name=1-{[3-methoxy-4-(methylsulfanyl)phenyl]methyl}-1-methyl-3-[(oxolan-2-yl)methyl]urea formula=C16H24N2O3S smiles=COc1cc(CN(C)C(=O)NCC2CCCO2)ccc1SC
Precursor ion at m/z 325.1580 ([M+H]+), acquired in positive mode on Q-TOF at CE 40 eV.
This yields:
151.022|5% "C8H7OS+"
152.030|12% "C8H8OS+"
167.053|100% "C9H11OS+"
169.050|6%
Ion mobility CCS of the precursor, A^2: 176.8
